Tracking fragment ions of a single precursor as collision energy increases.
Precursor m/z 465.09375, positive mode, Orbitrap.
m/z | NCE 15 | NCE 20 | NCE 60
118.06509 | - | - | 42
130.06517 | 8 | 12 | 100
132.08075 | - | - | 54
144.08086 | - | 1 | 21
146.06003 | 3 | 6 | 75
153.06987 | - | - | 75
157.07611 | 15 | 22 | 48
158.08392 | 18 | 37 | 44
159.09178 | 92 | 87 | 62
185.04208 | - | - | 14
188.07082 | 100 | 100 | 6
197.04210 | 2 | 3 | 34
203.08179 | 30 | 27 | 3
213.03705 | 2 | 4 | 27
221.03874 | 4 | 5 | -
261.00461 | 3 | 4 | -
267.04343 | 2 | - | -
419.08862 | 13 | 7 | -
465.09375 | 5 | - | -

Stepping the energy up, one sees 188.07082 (C11H10NO2+) lose its lead to 130.06517 (C9H8N+).
Adduct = [M+H]+
Formula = C24H20N2O4S2
Smiles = Cc1ccc(C#Cc2ccc(S(=O)(=O)NC(Cc3c[nH]c4ccccc34)C(=O)O)s2)cc1
